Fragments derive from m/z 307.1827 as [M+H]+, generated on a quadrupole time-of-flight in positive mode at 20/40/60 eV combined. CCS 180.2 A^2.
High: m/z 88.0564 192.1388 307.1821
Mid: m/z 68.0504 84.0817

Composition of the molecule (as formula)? C17H23FN2O2
Propose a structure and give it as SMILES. Cc1ccc(OC2CCN(C(=O)C3CC(F)CN3)CC2)cc1
